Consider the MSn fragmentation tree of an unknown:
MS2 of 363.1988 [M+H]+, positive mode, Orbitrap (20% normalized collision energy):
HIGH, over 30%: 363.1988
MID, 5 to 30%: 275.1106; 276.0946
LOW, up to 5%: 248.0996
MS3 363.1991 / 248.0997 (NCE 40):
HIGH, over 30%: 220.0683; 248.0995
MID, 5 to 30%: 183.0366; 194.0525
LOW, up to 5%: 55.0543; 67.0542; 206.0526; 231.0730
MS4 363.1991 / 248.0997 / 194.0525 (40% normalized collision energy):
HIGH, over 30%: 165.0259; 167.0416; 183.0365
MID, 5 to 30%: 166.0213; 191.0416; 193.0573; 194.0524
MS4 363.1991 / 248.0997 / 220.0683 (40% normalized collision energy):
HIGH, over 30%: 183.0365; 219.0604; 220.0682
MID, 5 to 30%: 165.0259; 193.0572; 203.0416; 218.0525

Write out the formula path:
C19H25F2N4O+, minus C6H13NO gives C13H12F2N3+, minus C4H6 gives C9H6F2N3+
C19H25F2N4O+, minus C6H13NO gives C13H12F2N3+, minus C2H4 gives C11H8F2N3+
1. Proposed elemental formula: C19H24F2N4O
2. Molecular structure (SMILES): CCCC(C)NC(=O)C1CCCN(c2cnc3cc(F)c(F)cc3n2)C1
